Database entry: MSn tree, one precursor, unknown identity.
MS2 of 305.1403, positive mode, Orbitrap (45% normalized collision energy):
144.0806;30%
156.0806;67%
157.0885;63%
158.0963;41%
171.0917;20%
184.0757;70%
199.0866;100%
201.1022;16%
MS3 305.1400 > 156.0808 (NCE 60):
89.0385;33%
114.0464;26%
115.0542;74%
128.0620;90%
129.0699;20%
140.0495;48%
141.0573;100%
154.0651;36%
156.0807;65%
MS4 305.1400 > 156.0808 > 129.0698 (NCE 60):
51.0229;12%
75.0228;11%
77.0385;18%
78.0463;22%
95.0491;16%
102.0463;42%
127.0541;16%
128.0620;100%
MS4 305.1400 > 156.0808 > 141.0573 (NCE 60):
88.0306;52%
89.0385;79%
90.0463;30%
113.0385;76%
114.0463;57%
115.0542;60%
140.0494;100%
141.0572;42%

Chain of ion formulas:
C18H17N4O+ -(C7H7N3O)-> C11H10N+ -(CHN)-> C10H9+
C18H17N4O+ -(C7H7N3O)-> C11H10N+ -(CH3)-> C10H7N+
Question: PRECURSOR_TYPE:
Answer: [M+H]+
Question: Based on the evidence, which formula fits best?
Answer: C18H16N4O
Question: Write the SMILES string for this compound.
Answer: c1ncccc1C=NNC(=O)c1cc2cc(C)ccc2nc1C
